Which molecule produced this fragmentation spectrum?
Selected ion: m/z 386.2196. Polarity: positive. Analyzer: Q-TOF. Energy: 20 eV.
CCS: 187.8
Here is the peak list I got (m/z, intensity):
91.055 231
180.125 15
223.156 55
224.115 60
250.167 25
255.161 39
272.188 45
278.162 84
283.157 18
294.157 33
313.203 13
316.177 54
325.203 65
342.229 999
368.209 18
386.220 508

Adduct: [M+H]+
Neutral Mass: 385.2114
Precursor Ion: C20H28N5O3+
Fragments: 342.229 C19H28N5O+, 278.162 C13H20N5O2+, 91.055 C7H7+
Neutral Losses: CO2 (carbon dioxide) to 342.229
Diagnostic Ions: 91.055 = benzyl/tropylium
Formula: C20H27N5O3
Rdbe: 10
Groups: amide; carbamate; benzene ring; piperidine
Smiles: CCCC(=O)N1CCC(c2n[nH]c(CNC(=O)OCc3ccccc3)n2)CC1
